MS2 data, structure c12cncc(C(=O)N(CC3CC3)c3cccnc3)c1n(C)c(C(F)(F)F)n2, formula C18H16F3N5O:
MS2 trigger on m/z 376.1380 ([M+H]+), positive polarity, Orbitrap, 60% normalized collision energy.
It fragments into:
mz,intensity,formula
55.0543,598,C4H7+
96.0445,164,C5H6NO+
121.0397,782,C6H5N2O+
132.0558,362,C7H6N3+
200.0433,254,C8H5F3N3+
202.0590,999,C8H7F3N3+
218.0541,164,
228.0385,183,C9H5F3N3O+
